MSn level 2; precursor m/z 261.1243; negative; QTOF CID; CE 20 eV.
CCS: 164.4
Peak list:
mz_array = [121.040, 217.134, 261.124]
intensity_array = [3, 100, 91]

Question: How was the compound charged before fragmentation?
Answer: [M-H]-
Question: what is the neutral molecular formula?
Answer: C14H18N2O3
Question: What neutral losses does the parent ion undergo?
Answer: CO2 (carbon dioxide) to 217.134
Question: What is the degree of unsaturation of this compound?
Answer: 7
Question: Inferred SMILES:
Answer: O=C(O)CC1CCCN(C(=O)c2ccccn2)CC1
